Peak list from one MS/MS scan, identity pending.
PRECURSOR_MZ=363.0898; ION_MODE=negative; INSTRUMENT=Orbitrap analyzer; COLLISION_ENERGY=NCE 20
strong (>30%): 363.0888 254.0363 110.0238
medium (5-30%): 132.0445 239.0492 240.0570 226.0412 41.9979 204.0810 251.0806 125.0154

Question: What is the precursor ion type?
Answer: [M-H]-
Question: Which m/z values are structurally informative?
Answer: 41.9979 = cyanate
Question: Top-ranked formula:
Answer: C21H17ClN2O2
Question: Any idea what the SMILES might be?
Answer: O=C(NCC(c1ccccc1Cl)c1c[nH]c2ccccc12)c1ccco1
